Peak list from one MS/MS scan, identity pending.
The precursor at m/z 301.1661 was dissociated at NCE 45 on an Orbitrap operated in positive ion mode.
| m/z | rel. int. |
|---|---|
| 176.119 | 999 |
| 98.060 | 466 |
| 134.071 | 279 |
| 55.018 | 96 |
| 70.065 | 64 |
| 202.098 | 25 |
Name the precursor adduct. [M+H]+
Formula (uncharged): C16H20N4O2
Please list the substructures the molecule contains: amide; lactam; benzene ring; imidazole
Enter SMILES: CCCn1c(NC(=O)C2CCCC(=O)N2)nc2ccccc21
